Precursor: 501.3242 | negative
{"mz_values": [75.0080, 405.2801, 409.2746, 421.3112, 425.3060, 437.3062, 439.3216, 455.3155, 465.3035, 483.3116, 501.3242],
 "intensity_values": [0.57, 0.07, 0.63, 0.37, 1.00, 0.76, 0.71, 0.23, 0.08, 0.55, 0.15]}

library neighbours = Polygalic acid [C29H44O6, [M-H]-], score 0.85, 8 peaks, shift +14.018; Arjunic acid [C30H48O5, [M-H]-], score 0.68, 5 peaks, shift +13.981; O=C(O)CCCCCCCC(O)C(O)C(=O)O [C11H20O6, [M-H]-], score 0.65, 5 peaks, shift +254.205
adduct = [M-H]-
formula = C30H46O6
neutral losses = H2O (water) to 483.3116; CH2O2 (formic acid (or H2O + CO)) to 455.3155
class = Prenol lipids
smiles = CC1(C)CCC2(C(=O)O)CCC3(C)C(=CCC4C5(C)CC(O)C(O)C(C)(C(=O)O)C5CCC43C)C2C1
name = Medicagenic acid
main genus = Medicago
instrument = Orbitrap ID-X
collision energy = NCE 60
